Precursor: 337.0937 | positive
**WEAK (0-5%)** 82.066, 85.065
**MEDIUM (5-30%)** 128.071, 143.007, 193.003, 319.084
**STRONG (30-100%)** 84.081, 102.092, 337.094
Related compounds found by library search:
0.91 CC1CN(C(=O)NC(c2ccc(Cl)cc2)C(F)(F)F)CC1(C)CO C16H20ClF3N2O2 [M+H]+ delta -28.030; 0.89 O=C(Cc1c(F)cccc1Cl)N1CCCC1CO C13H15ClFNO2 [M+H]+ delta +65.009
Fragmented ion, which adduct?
[M+H]+
Give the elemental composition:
C14H16ClF3N2O2
Fragment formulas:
193.003 C8H5ClF3+; 102.092 C5H12NO+; 84.081 C5H10N+
In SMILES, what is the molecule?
O=C(NC(c1ccc(Cl)cc1)C(F)(F)F)N1CCCC1CO
Which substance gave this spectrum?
N-[1-(4-chlorophenyl)-2,2,2-trifluoroethyl]-2-(hydroxymethyl)pyrrolidine-1-carboxamide
Instrument:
Bruker timsTOF Pro 2
Energy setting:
20/40/60 eV combined
CCS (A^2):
175.4
